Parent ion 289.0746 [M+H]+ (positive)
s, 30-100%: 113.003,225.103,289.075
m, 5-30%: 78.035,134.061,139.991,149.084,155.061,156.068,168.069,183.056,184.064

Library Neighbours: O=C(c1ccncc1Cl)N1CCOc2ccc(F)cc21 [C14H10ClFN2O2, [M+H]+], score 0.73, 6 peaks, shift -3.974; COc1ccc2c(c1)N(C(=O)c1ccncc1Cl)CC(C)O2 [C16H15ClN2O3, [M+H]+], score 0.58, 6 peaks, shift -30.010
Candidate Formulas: C15H13ClN2O2 (+2.7 ppm), C14H18Cl2O2 (-3.7 ppm), C8H10ClFN8O (+8.0 ppm); 50 CHNOPSFCl formulas within 10 ppm
Formula: C15H13ClN2O2
Smiles: c1cccc2c1OCC(C)N2C(=O)c1ccncc1Cl
Instrument: Bruker timsTOF Pro 2
Collision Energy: stepped 20/40/60 eV
Ccs: 164.4
